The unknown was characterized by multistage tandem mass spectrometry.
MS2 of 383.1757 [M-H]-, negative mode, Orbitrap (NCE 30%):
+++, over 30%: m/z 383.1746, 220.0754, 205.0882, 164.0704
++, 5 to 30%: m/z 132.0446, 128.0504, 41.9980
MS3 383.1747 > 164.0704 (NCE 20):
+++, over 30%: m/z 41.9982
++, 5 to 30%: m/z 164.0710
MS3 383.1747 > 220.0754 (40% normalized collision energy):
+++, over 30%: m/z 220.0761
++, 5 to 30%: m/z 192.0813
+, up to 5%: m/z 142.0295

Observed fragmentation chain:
C25H23N2O2- -(C10H13NO)-> C15H10NO-
Formula: C25H24N2O2
Name: 4-ethoxy-N-[2-(1H-indol-3-yl)-2-phenylethyl]benzamide
Smiles: CCOc1ccc(C(=O)NCC(c2ccccc2)c2c[nH]c3ccccc23)cc1
